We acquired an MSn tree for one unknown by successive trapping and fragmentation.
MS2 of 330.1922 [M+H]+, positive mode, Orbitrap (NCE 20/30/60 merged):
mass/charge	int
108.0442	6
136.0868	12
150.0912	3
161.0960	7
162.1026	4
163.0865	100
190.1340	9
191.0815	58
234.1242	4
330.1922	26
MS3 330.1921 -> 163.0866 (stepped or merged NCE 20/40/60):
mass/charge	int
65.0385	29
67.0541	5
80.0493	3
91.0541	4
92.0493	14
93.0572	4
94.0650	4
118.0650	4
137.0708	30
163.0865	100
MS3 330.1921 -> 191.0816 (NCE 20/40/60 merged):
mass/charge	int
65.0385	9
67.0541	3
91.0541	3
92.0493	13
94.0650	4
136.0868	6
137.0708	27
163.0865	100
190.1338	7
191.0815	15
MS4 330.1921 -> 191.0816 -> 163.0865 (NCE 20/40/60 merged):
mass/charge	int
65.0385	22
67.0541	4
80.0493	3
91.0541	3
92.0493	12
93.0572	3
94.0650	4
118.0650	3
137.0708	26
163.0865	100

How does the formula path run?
C17H24N5O2+ -(C8H13N3O)-> C9H11N2O+
C17H24N5O2+ -(C7H13N3)-> C10H11N2O2+ -(CO)-> C9H11N2O+
1. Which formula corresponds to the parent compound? C17H23N5O2
2. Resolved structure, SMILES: Cc1cc(C)n(CCNC(=O)C(C)n2nc3c(cc2=O)CCC3)n1
